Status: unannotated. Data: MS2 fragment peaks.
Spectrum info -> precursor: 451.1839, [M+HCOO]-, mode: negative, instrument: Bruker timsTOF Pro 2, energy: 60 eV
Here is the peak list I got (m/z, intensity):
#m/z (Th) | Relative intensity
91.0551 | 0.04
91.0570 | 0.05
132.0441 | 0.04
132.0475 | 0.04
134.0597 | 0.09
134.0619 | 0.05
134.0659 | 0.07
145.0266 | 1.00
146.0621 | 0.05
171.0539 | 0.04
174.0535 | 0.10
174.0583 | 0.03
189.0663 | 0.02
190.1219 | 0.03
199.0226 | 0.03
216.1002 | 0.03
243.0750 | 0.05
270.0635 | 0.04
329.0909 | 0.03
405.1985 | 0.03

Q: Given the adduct [M+HCOO]-, what is the neutral mass? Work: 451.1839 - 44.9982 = 406.1857 Da.
Formula: C22H25F3N2O2, -2.7 ppm, RDBE 10 (one of 118 candidates at 10 ppm).
Product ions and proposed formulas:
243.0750 C11H10F3N2O-, loss of C12H16O3
174.0535 C8H7F3N-, loss of C15H19NO4
145.0266 C7H4F3-, loss of C16H22N2O4
134.0597 C8H8NO-, loss of C15H18F3NO3
132.0441 C8H6NO-, loss of C15H20F3NO3
91.0551 C7H7-, loss of C16H19F3N2O4
Possible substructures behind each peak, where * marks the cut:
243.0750 *NC(*)C(=O)NC(C)c1cccc(C(F)(F)F)c1
174.0535 *NC(*)c1cccc(C(F)(F)F)c1
145.0266 *c1cccc(C(F)(F)F)c1
134.0597 *NC(=O)c1ccccc1C
With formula C22H25F3N2O2, the structure that explains the spectrum is c1cc(C(C)NC(=O)C(NC(=O)c2ccccc2C)C(C)C)cc(C(F)(F)F)c1.
